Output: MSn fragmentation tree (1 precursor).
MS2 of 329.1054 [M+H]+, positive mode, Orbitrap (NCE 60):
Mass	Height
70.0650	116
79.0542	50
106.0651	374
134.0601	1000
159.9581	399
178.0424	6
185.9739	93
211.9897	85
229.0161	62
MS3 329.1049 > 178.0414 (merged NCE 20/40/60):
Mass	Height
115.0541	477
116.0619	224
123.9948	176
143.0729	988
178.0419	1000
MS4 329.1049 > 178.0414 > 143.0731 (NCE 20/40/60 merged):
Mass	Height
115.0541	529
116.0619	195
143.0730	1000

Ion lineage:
C18H18ClN2O2+ -(C8H9NO2)-> C10H9ClN+ -(Cl)-> C10H9N+
Q: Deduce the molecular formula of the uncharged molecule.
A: C18H17ClN2O2
Q: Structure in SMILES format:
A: Cc1cc(N)ccc1C(=O)N1CCCC(=O)c2cc(Cl)ccc21
